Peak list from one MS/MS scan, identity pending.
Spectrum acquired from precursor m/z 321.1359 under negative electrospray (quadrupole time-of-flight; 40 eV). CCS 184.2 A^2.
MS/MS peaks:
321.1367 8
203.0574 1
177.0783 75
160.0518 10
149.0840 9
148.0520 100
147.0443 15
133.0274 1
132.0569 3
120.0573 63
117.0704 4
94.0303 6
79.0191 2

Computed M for [M-H]-: 321.1359 + 1.0073 = 322.1432
Only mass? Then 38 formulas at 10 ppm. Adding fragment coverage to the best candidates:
C18H18N4O2 +0.6 ppm, 100%
C11H18N10S -1.5 ppm, 100%
C13H19ClN8 +3.3 ppm, 100%
C16H17F3N4 +8.2 ppm, 100%
C14H14N10 +9.0 ppm, 100%
Explained-intensity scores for C18H18N4O2 and C14H14N10 are indistinguishable; the molecular formula is C18H18N4O2 (+0.6 ppm, RDBE 12).
Reading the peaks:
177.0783 C8H9N4O-, loss of C10H8O
160.0518 C8H6N3O-, loss of C10H11NO
149.0840 C7H9N4-, loss of C11H8O2
148.0520 C7H6N3O-, loss of C11H11NO
120.0573 C6H6N3-, loss of C12H11NO2
Compound: O=C(NCCc1nnc(-c2ccco2)[nH]1)C1CC1c1ccccc1; Formula: C18H18N4O2
